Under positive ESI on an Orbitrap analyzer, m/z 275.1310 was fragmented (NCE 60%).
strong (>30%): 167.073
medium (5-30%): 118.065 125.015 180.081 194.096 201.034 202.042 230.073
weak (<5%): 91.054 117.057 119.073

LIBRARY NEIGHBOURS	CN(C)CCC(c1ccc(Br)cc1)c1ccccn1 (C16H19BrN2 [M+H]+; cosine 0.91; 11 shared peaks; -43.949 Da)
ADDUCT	[M+H]+
NEUTRAL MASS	274.1237
FORMULA	C16H19ClN2
FRAGMENTS	230.073 C14H13ClN+, 202.042 C12H9ClN+, 201.034 C12H8ClN+, 194.096 C14H12N+, 180.081 C13H10N+, 167.073 C12H9N+, 125.015 C7H6Cl+, 118.065 C8H8N+
NEUTRAL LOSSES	C2H7N (dimethylamine or ethylamine) to 230.073
DIAGNOSTIC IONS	125.015 = chlorobenzyl; 91.054 = benzyl/tropylium
GROUPS	tertiary amine, benzene ring, pyridine, aryl chloride
SMILES	CN(C)CCC(c1ccc(Cl)cc1)c1ccccn1
NAME	Dexchlorpheniramine
